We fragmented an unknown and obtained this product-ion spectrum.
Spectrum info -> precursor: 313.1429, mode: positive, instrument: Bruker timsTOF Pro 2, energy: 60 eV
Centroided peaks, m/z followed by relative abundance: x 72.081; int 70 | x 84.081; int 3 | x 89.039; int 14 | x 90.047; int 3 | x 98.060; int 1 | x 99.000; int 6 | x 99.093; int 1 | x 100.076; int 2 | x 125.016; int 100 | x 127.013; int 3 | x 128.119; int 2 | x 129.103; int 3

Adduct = [M+H]+
Formula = C14H21ClN4O2
Smiles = CC(C)(N)CNC(=O)CNC(=O)NCc1ccc(Cl)cc1
